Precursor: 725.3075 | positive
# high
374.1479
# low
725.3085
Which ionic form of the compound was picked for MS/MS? [2M+Na]+. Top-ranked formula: C20H21N3O3. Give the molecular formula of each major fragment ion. 374.1479 C20H21N3NaO3+. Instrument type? Bruker timsTOF Pro 2. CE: 20 eV. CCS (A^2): 267.8.
